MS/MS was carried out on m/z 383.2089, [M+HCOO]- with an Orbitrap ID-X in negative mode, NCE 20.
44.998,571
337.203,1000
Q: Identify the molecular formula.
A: C20H26N4O
Q: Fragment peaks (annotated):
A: 337.203 C20H25N4O-
Q: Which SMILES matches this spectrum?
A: Cc1nc(N2CCCC2)nc(C)c1NC(=O)CCCc1ccccc1
